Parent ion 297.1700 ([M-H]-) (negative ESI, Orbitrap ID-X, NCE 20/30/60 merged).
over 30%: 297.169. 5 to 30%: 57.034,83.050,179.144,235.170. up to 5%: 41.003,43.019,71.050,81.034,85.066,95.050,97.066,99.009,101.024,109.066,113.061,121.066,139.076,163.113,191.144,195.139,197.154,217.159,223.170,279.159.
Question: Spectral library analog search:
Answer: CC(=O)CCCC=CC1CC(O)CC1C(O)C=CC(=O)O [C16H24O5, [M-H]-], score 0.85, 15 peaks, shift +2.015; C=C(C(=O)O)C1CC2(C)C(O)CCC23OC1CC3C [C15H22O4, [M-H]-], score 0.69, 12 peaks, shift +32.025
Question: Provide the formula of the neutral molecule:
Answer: C16H26O5
Question: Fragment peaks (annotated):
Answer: 235.170 C15H23O2-; 179.144 C12H19O-; 83.050 C5H7O-; 57.034 C3H5O-; 43.019 C2H3O-
Question: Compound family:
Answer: Lipids and lipid-like molecules > Fatty Acyls > Fatty acids and conjugates
Question: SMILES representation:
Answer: CC(O)CCCC=CC1CC(O)CC1C(O)C=CC(=O)O
Question: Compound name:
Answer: 4-Epi-7-epi-brefeldin A seco-acid
